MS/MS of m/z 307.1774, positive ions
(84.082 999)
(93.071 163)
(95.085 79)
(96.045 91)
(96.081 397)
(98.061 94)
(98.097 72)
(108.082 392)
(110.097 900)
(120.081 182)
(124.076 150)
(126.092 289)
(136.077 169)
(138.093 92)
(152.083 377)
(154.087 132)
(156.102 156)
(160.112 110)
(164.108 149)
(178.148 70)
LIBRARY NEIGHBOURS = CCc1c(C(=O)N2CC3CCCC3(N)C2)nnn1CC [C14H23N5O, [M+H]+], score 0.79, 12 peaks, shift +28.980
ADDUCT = [M+H]+
FORMULA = C15H22N4O3
PRECURSOR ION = C15H23N4O3+
FRAGMENTS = 110.097 C7H12N+, 96.081 C6H10N+, 84.082 C5H10N+
SMILES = CCc1c(C(=O)N2CCC3(C(=O)O)CCCC23)nnn1CC
INSTRUMENT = Bruker timsTOF Pro 2
COLLISION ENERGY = 40 eV
CCS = 169.2
